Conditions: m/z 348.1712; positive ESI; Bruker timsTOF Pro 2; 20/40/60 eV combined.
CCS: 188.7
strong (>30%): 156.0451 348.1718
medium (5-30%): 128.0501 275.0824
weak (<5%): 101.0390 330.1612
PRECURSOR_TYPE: [M+H]+. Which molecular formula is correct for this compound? C21H21N3O2. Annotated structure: CCN(CC)C(=O)c1ccc(NC(=O)c2cccc3cccnc23)cc1.
